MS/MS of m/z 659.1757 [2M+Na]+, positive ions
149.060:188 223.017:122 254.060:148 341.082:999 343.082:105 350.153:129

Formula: C17H18O4S
Fragments: 341.082 C17H18NaO4S+, 149.060 C9H9O2+
Groups: sulfone, benzene ring
Smiles: Cc1ccccc1CS(=O)(=O)Cc1cccc2c1OCCO2
Instrument: Bruker timsTOF Pro 2
Collision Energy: 20/40/60 eV combined
Ccs: 243.1
